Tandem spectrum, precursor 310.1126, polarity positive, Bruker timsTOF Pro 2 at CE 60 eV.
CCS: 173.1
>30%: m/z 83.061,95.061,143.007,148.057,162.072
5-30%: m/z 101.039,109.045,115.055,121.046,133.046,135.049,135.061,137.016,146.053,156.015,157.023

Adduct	[M+H]+
Neutral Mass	309.1044
Fragments	162.072 C10H9FN+; 148.057 C9H7FN+; 146.053 C10H7F+; 143.007 C7H5ClF+; 135.049 C8H6FN+; 121.046 C8H6F+; 109.045 C7H6F+; 83.061 C4H7N2+
Formula	C15H17ClFN3O
Rdbe	8
Smiles	Cn1cncc1CN1CCOC(c2ccc(F)cc2Cl)C1
Name	2-(2-chloro-4-fluorophenyl)-4-[(1-methyl-1H-imidazol-5-yl)methyl]morpholine
